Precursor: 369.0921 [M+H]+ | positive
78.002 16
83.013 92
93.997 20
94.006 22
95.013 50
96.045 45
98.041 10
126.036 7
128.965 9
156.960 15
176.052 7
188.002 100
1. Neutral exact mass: 368.0842
2. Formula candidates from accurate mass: C16H17FN2O5S (+1.6 ppm), C13H24ClF3O2S2 (-2.7 ppm), C10H15F6N4O2P (+3.1 ppm); 153 CHNOPSFCl formulas within 10 ppm
3. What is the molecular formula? C16H17FN2O5S
4. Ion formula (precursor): C16H18FN2O5S+
5. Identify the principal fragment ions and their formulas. 126.036 C6H5FNO+, 98.041 C5H5FN+, 95.013 C5H3O2+, 93.997 CH4NO2S+, 78.002 CH4NOS+
6. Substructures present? amide, sulfonamide, benzene ring, furan, aryl fluoride
7. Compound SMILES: CNS(=O)(=O)c1cc(C(=O)Nc2cc(F)ccc2OCC2CC2)co1
8. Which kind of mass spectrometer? Bruker timsTOF Pro 2
9. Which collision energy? 60 eV
10. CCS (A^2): 187.8
